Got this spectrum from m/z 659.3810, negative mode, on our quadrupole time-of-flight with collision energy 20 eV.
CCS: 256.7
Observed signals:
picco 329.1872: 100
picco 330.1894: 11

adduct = [2M-H]-
formula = C19H26N2O3
